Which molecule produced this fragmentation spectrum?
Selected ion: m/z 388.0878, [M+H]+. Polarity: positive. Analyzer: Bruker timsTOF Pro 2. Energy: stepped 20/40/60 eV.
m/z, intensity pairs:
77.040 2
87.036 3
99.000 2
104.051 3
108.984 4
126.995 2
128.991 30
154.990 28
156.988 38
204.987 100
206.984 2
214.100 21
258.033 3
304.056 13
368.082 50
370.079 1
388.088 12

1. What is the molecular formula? C16H16ClF2N3O4
2. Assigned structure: COC1CC(c2nc(C)no2)N(C(=O)c2cc(Cl)ccc2OC(F)F)C1
